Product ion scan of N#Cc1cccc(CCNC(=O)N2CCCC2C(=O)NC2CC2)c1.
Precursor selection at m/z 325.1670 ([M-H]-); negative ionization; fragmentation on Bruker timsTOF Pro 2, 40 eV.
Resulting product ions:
{"ms2": [[110.0622,0.02,"C6H8NO-"],[116.0505,0.03,"C8H6N-"],[125.0718,0.10,"C6H9N2O-"],[135.0924,0.03,"C8H11N2-"],[151.0874,0.05,"C8H11N2O-"],[153.1031,1.00,"C8H13N2O-"]]}
CCS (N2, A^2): 190.9
